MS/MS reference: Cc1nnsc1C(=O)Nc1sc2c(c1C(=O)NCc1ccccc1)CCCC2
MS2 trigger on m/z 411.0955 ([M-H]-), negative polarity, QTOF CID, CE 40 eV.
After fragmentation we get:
70.996 | 34%; 176.041 | 27% C9H8N2S-; 250.034 | 17%; 283.055 | 16% C15H11N2O2S-; 293.075 | 30% C17H13N2OS-
295.091 | 34% C17H15N2OS-; 311.086 | 100% C17H15N2O2S-; 323.122 | 54%
CCS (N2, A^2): 199.4
